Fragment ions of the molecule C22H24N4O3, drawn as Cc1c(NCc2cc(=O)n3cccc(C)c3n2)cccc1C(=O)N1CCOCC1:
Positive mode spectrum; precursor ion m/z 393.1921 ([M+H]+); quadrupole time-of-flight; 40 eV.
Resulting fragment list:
strong (>30%): 306.1247 [C18H16N3O2+] 278.1297 [C17H16N3O+] 174.0798 [C10H10N2O+] 173.0721 [C10H9N2O+]
medium (5-30%): 285.1240 198.0559 [C12H8NO2+] 146.0850 [C9H10N2+] 145.0773 [C9H9N2+] 134.0608 [C8H8NO+]
weak (<5%): 351.1819 [C20H23N4O2+] 257.1277 250.1348 [C16H16N3+] 219.1131 [C12H15N2O2+] 200.0717 [C12H10NO2+] 188.0827 [C10H10N3O+] 170.0611 [C11H8NO+] 133.0531 114.0560 [C5H8NO2+] 109.0773 92.0503
Ion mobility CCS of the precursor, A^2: 194.0
